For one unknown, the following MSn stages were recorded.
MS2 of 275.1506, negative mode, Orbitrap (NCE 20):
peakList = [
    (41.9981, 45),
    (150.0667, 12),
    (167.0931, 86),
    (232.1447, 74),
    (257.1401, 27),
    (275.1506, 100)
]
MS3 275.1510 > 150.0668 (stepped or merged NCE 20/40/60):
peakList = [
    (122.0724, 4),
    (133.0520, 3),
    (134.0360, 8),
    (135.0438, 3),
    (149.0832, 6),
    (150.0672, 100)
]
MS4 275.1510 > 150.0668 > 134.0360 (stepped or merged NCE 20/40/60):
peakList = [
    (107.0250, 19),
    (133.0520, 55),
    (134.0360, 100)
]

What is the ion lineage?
C14H19N4O2- -(C7H11NO)-> C7H8N3O- -(CH4)-> C6H4N3O-
1. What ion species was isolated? [M-H]-
2. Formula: C14H20N4O2
3. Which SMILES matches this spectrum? CC#CCCCC(=O)Nc1c(C(N)=O)n[nH]c1C(C)C
